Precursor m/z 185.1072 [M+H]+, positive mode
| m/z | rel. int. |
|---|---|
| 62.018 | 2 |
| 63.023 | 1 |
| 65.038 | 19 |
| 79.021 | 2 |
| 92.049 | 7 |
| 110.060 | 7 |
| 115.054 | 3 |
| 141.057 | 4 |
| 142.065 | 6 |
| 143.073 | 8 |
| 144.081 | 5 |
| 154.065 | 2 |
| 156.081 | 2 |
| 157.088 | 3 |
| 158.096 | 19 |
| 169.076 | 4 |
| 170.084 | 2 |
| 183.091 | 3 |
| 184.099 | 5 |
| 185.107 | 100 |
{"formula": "C12H12N2", "fragments": "184.099 C12H12N2+; 169.076 C11H9N2+; 92.049 C6H6N+", "class": "Bipyridines and oligopyridines", "groups": "pyridine", "smiles": "c1cc(C)cnc1-c1ccc(C)cn1", "name": "5,5'-Dimethyl-2,2'-bipyridine", "instrument": "Orbitrap ID-X, MSn scans merged into one pseudo-MS2", "collision_energy": "merged NCE 20/40/60"}
